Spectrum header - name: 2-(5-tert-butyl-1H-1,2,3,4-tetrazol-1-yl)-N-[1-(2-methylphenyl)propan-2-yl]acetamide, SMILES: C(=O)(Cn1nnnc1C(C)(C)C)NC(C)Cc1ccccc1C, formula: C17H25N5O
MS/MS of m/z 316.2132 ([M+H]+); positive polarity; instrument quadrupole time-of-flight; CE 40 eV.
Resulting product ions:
peak(105.071, 100) C8H9+; peak(145.102, 25); peak(133.102, 11) C10H13+; peak(130.079, 6) C10H10+; peak(117.071, 4) C9H9+; peak(121.065, 3); peak(148.113, 3) C10H14N+; peak(131.085, 3) C10H11+; peak(91.055, 3) C7H7+; peak(119.086, 3) C9H11+; peak(129.070, 2) C10H9+; peak(145.065, 2) C10H9O+; peak(79.055, 2) C6H7+
